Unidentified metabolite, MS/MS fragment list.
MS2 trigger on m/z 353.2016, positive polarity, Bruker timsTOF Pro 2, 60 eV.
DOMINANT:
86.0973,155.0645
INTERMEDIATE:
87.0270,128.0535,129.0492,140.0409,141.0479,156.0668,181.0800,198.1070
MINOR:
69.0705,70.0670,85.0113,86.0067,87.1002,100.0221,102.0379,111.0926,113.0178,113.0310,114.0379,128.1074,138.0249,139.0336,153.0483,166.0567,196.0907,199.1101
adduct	[M+H]+
formula	C17H28N4O2S
name	N-[(2S,3S)-1-[4-(5-ethyl-1,3-thiazol-2-yl)piperazin-1-yl]-3-methyl-1-oxopentan-2-yl]acetamide
smiles	CCc1cnc(N2CCN(C(=O)C(NC(C)=O)C(C)CC)CC2)s1
